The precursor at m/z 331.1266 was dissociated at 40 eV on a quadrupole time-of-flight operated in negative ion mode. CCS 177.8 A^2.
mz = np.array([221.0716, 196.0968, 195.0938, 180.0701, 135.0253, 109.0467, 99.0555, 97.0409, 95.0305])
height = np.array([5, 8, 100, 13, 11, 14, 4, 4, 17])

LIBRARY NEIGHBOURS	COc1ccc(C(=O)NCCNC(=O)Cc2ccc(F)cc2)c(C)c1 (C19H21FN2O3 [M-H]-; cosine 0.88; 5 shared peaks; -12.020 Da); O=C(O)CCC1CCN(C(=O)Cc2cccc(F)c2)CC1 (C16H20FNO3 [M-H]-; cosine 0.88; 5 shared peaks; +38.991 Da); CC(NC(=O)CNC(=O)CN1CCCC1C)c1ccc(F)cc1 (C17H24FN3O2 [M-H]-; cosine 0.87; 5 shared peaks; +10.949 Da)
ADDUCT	[M-H]-
NEUTRAL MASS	332.1336
CANDIDATE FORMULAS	C9H20F3N6O2P (+0.4 ppm), C12H26ClFN2O3S (+0.6 ppm), C18H18F2N2O2 (+0.7 ppm), C10H22F2N4O4S (+2.7 ppm); 61 CHNOPSFCl formulas within 10 ppm
FORMULA	C18H18F2N2O2
SMILES	CC(NC(=O)CNC(=O)Cc1cccc(F)c1)c1ccc(F)cc1
